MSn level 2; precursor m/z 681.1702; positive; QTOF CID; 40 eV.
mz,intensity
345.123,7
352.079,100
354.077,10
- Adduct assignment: [2M+Na]+
- Composition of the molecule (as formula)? C15H17F2NO3S
